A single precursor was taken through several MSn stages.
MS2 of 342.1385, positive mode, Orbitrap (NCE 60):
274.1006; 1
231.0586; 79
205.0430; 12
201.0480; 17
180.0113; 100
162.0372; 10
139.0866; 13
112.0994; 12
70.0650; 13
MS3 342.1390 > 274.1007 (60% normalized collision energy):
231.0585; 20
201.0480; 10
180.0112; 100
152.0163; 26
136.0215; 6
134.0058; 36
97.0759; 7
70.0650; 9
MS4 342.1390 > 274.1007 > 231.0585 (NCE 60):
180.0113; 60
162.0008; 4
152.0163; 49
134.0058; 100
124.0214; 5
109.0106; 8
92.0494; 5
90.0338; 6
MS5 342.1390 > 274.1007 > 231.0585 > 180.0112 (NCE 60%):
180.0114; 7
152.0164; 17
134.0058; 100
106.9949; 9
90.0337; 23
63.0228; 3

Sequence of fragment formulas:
C17H20N5OS+ -(C3H4N2)-> C14H16N3OS+ -(C2H5N)-> C12H11N2OS+
1. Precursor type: [M+H]+
2. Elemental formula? C17H19N5OS
3. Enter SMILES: O=C(c1nc2ccccc2s1)N1CCN(CCn2cccn2)CC1
